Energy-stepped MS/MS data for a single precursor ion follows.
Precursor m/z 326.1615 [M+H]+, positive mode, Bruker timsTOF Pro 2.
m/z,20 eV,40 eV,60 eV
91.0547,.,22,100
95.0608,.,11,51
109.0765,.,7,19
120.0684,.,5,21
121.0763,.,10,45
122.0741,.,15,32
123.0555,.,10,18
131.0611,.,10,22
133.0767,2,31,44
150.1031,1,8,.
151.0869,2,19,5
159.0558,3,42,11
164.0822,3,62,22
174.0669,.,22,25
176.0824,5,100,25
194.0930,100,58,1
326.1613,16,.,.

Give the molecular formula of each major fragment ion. 176.0824 C9H10N3O+; 174.0669 C9H8N3O+; 164.0822 C8H10N3O+; 159.0558 C9H7N2O+; 151.0869 C8H11N2O+; 133.0767 C8H9N2+; 131.0611 C8H7N2+; 123.0555 C6H7N2O+. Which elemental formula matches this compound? C17H19N5O2. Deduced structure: Cc1ccc(-c2noc(NC3CCOC3c3nccn3C)n2)cc1.
